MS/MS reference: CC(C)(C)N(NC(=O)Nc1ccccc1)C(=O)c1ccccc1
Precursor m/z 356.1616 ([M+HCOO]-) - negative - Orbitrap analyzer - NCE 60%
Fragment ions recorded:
44.9979   9
57.0091   6
92.0504   38
121.0295   34
134.0486   44
135.0565   100
175.0879   7
191.1192   78
